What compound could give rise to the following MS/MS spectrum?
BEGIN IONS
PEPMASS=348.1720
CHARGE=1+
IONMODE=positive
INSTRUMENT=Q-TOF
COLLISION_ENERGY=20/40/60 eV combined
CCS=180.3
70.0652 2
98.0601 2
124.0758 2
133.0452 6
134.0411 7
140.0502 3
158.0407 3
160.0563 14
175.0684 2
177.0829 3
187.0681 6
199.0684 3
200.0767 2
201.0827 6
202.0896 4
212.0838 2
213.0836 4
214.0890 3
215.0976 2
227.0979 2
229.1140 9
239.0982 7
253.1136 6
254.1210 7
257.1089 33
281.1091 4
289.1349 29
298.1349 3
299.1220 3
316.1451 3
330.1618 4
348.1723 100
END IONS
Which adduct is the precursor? [M+H]+. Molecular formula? C18H22FN3O3. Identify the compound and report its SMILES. COCc1cc(N2CCCC(O)(CC(N)=O)C2)c2cc(F)ccc2n1.
